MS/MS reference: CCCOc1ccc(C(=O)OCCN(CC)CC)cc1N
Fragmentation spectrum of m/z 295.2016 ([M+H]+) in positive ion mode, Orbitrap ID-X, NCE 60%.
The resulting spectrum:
44.0493	33	C2H6N+
72.0804	37	C4H10N+
80.0491	20	C5H6N+
100.1117	51	C6H14N+
108.0440	24	C6H6NO+
126.0546	21	C6H8NO2+
136.0390	100	C7H6NO2+
180.0655	13	C9H10NO3+
